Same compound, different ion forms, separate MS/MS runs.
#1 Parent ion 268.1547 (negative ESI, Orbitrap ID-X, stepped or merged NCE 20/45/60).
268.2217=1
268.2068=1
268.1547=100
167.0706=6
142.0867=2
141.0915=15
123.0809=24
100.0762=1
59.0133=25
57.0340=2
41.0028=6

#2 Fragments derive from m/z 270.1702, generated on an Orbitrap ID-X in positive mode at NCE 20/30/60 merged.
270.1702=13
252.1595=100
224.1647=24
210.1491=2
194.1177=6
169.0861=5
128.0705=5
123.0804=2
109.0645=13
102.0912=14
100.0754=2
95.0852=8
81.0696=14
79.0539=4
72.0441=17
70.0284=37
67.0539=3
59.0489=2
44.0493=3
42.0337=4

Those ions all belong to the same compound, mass 269.1620 from 268.1547 as [M-H]-, 269.1629 from 270.1702 as [M+H]+.
1. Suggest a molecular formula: C14H23NO4
2. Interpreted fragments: from the [M+H]+ precursor, 252.1595 C14H22NO3+, 224.1647 C13H22NO2+, 81.0696 C6H9+, 72.0441 C3H6NO+, 70.0284 C3H4NO+
3. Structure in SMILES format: CC1COCCN1C(=O)CC1(CC(=O)O)CCCC1
